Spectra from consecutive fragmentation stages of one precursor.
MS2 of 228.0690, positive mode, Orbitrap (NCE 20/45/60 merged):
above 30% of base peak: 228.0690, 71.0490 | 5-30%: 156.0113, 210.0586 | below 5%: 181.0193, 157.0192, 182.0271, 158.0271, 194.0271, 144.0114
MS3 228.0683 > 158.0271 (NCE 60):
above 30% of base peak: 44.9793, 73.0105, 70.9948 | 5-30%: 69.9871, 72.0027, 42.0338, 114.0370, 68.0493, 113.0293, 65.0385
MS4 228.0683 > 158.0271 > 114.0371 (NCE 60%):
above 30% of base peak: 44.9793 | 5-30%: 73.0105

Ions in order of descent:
C10H14NO3S+ -(C4H6O)-> C6H8NO2S+ -(CO2)-> C5H8NS+
1. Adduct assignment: [M+H]+
2. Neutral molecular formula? C10H13NO3S
3. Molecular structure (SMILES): Cc1nc(C2CCCOC2)sc1C(=O)O
